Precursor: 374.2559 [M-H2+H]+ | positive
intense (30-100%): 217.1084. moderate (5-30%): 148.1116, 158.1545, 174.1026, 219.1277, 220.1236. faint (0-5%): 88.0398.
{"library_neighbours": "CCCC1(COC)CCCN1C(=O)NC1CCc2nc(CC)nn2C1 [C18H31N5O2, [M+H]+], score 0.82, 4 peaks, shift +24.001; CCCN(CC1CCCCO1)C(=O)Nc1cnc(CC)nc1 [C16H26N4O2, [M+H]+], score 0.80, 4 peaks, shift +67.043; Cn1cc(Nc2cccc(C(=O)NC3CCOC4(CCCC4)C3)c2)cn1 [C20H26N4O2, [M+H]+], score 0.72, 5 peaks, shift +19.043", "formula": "C20H33N5O2", "precursor_ion": "C20H32N5O2+", "smiles": "n1c(C)cc(CNC(=O)N2CCCC(CO)(C(C)C)C2)nc1N1CCCC1", "instrument": "Bruker timsTOF Pro 2", "collision_energy": "40 eV", "ccs": "184.5"}
